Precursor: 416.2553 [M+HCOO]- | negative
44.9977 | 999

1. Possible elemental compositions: C22H33N3O2 (-0.5 ppm), C17H34ClN7 (+1.8 ppm), C17H33F4N3O (+3.0 ppm), C15H30FN9O (+3.7 ppm), C20H38NO3P (-4.9 ppm); 12 CHNOPSFCl formulas within 5 ppm
2. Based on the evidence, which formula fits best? C22H33N3O2
3. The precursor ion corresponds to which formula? C23H34N3O4-
4. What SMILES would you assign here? CC(CN1CCCCC1)NC(=O)NC1c2ccccc2CC12CCOCC2
5. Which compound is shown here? 3-{1,3-dihydrospiro[indene-2,4'-oxan]-3-yl}-1-[1-(piperidin-1-yl)propan-2-yl]urea
6. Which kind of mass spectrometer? Orbitrap ID-X
7. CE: NCE 60%
